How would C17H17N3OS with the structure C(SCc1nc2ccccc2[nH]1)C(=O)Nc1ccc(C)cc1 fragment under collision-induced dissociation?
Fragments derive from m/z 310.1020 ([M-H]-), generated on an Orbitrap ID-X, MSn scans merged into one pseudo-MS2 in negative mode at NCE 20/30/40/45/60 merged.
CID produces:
41.0144 / 3
57.9756 / 13
72.9751 / 4
106.0661 / 4
117.0459 / 29
134.0070 / 6
143.0613 / 3
161.0174 / 100
179.0407 / 3
180.0485 / 3
276.1140 / 6
310.1016 / 5
